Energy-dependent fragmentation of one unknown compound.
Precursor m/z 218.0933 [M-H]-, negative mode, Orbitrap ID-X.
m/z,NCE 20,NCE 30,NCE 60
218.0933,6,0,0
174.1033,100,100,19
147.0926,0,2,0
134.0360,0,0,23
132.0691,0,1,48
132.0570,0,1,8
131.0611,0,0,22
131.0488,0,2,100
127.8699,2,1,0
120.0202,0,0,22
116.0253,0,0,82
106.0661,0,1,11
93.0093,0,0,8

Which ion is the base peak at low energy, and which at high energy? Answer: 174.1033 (C10H12N3-) and 131.0488 (C7H5N3-), respectively.
{"fragments": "174.1033 C10H12N3-; 134.0360 C6H4N3O-; 131.0488 C7H5N3-; 116.0253 C6H2N3-", "formula": "C11H13N3O2", "name": "1-Isopropyl-6-methyl-1H-pyrazolo[3,4-b]pyridine-4-carboxylic acid", "smiles": "C(C)(C)n1ncc2c(C(=O)O)cc(C)nc21"}
